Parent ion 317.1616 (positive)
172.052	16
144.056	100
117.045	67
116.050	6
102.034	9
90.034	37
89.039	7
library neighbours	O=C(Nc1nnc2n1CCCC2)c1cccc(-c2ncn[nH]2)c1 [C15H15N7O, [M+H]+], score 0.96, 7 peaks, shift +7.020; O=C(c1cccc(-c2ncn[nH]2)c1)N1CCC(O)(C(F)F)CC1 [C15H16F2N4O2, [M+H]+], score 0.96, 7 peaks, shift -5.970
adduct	[M+H]+
formula	C16H20N4O3
precursor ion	C16H21N4O3+
fragments	172.052 C9H6N3O+, 144.056 C8H6N3+, 116.050 C8H6N+, 102.034 C7H4N+, 90.034 C6H4N+, 89.039 C7H5+
groups	amide, methoxy, benzene ring, pyrrolidine
smiles	COCC1CC(OC)CN1C(=O)c1ccc(-c2ncn[nH]2)cc1
name	5-{4-[(2S,4R)-4-methoxy-2-(methoxymethyl)pyrrolidine-1-carbonyl]phenyl}-1H-1,2,4-triazole
instrument	Bruker timsTOF Pro 2
collision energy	60 eV
ccs	175.2
